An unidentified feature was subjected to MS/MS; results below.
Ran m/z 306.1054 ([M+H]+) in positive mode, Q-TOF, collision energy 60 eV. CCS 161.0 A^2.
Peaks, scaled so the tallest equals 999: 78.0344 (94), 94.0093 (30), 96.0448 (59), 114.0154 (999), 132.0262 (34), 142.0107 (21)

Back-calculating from [M+H]+, 306.1054 - 1.0073 yields a neutral mass of 305.0981 Da.
Elemental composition C15H13F2N3O2 (+1.8 ppm, RDBE 10), picked from 45 formulas within 10 ppm.
Peak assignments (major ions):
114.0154 C5H2F2N+, loss of C10H12N2O2
96.0448 C5H6NO+, loss of C10H8F2N2O
Portions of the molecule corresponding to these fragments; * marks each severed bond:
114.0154 *c1ncc(F)cc1F
96.0448 *Oc1ccccn1
Note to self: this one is O=C(c1ncc(F)cc1F)N1CCC(Oc2ccccn2)C1, C15H13F2N3O2.
